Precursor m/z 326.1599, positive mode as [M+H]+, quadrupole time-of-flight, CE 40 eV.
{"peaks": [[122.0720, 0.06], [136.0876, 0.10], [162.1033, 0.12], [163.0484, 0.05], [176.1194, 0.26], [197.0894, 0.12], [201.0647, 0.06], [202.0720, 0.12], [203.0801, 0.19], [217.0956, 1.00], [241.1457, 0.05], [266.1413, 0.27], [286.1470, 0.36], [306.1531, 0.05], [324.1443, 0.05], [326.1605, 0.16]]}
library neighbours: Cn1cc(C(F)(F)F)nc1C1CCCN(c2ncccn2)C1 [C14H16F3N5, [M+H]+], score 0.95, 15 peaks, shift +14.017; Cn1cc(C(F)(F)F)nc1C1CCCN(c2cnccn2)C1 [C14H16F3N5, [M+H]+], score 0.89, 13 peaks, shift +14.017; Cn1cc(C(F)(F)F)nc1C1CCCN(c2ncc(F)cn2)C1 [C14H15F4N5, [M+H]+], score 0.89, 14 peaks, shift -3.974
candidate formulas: C12H19F4N5O (+0.2 ppm), C9H20F5N5O2 (-3.4 ppm), C15H18F3N5 (+3.7 ppm), C9H21ClFN9O (-4.7 ppm), C12H27N3O3S2 (+10.0 ppm); 29 CHNOPSFCl formulas within 10 ppm
formula: C15H18F3N5
groups: piperidine; imidazole; pyrimidine; trifluoromethyl
smiles: Cc1ccnc(N2CCCC(c3nc(C(F)(F)F)cn3C)C2)n1
